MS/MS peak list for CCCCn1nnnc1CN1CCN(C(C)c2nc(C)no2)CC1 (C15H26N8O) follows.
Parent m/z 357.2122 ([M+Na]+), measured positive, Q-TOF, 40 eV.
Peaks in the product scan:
intermediate (5–30 %): 82.0630	84.0796	91.0558	110.0829	123.0581	168.1109	251.1989	251.2114	252.1985 | dominant (> 30 %): 82.0656	125.1079
Collision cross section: 187.1
